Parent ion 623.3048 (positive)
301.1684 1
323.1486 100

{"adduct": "[2M+Na]+", "formula": "C16H20N4O2", "precursor_ion": "C32H40N8NaO4+", "fragments": "323.1486 C16H20N4NaO2+", "instrument": "Bruker timsTOF Pro 2", "collision_energy": "40 eV", "ccs": "255.9"}
